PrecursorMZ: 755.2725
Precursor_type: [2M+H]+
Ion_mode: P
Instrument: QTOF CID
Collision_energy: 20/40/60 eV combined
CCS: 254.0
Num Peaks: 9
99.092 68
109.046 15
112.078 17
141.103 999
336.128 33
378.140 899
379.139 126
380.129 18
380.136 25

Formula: C17H20FN5O2S
Fragments: 378.140 C17H21FN5O2S+; 141.103 C7H13N2O+; 99.092 C5H11N2+
Smiles: CC(=O)N1CCN(Cc2nnc(C(=O)NCc3ccc(F)cc3)s2)CC1
Name: 5-[(4-acetylpiperazin-1-yl)methyl]-N-[(4-fluorophenyl)methyl]-1,3,4-thiadiazole-2-carboxamide
